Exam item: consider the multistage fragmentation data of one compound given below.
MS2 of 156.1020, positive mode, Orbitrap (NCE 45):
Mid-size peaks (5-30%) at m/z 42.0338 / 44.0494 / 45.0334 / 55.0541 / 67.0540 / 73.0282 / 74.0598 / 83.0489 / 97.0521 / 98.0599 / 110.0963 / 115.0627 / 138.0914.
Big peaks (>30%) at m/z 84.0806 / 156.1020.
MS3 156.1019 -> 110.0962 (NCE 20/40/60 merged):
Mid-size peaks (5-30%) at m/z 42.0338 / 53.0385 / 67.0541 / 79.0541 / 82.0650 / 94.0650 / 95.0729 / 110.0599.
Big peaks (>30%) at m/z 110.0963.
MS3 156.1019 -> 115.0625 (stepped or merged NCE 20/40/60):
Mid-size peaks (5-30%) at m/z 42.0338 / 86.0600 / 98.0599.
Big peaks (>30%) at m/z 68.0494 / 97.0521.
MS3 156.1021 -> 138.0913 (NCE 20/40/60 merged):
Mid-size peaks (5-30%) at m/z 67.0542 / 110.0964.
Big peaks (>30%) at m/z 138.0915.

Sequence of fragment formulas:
C8H14NO2+ -(CH2O2)-> C7H12N+
C8H14NO2+ -(C3H5)-> C5H9NO2+
C8H14NO2+ -(H2O)-> C8H12NO+
Question: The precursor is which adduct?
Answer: [M+H]+
Question: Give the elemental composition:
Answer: C8H13NO2
Question: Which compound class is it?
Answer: Oxazinanes / Morpholines
Question: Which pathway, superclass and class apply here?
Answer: Alkaloids / Ornithine alkaloids / Tropane alkaloids
Question: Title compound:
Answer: Scopine
Question: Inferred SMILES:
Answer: CN1C2CC(O)CC1C1OC12
